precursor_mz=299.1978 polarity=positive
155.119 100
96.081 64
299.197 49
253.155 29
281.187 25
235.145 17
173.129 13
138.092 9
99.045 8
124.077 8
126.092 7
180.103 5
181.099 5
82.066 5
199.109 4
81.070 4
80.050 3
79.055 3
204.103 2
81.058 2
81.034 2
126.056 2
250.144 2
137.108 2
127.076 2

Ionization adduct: [M+H]+
Formula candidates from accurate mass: C15H26N2O4 (+4.2 ppm), C15H26F4O (-4.9 ppm), C15H27ClN4 (-6.4 ppm), C20H26O2 (-9.2 ppm); 16 CHNOPSFCl formulas within 10 ppm
Molecular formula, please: C15H26N2O4
Losses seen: H2O (water) to 281.187; C2H6O (ethanol) to 253.155
SMILES: CCOC1CC(C(=O)N2CCCC(O)(CC(=O)NC)C2)C1
Instrument: Bruker timsTOF Pro 2
Which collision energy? stepped 20/40/60 eV
